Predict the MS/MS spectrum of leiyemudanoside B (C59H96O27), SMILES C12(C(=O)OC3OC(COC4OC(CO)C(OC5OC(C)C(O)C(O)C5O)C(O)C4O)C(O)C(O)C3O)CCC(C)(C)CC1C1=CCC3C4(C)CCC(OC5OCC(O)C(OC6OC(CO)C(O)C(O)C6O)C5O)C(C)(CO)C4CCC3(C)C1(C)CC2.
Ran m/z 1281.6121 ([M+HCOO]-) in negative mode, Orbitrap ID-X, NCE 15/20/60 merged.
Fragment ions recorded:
BEGIN PEAKS
71.013, 80 (C3H3O2-)
73.029, 43 (C3H5O2-)
85.029, 54 (C4H5O2-)
101.024, 100 (C4H5O3-)
469.155, 37 (C18H29O14-)
471.347, 45
END PEAKS
